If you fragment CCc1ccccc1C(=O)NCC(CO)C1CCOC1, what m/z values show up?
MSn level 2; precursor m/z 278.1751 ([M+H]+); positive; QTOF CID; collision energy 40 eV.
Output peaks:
#m/z,height
77.0392,6
79.0549,9
91.0551,6
103.0552,10
105.0708,54
115.0553,11
133.0658,100
Collision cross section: 164.3
